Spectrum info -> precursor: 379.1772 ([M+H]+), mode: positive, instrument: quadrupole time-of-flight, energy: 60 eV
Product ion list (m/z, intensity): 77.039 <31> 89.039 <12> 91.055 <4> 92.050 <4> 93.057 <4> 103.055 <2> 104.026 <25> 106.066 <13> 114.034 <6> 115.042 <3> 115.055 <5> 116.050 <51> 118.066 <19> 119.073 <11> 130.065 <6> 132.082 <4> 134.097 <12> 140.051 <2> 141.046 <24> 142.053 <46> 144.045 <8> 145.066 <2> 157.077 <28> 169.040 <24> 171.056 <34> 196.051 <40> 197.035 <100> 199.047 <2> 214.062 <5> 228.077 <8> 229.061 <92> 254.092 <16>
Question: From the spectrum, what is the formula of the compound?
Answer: C21H22N4O3
Question: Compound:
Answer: methyl 1-phenyl-5-{[1-(phenylamino)propan-2-yl]carbamoyl}-1H-pyrazole-3-carboxylate
Question: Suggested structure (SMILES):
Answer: COC(=O)c1cc(C(=O)NC(C)CNc2ccccc2)n(-c2ccccc2)n1
